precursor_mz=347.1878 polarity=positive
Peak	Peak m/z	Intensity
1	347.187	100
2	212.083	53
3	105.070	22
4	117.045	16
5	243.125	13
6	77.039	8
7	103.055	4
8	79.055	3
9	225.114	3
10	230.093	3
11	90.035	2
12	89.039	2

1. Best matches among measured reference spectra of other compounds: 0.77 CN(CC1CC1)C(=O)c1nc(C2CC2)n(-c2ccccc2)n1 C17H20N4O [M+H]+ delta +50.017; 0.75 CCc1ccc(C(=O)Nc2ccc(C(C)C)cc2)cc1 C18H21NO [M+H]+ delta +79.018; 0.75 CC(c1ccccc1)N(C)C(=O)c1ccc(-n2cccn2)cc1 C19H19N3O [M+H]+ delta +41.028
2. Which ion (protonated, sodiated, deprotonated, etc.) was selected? [M+H]+
3. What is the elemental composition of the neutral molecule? C21H22N4O
4. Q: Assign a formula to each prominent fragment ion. 243.125 C13H15N4O+; 212.083 C12H10N3O+; 105.070 C8H9+
5. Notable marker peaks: 77.039 = phenyl
6. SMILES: CN(CCc1ccccc1)C(=O)c1nc(C2CC2)n(-c2ccccc2)n1
7. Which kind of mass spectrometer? Bruker timsTOF Pro 2
8. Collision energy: stepped 20/40/60 eV
9. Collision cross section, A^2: 181.1
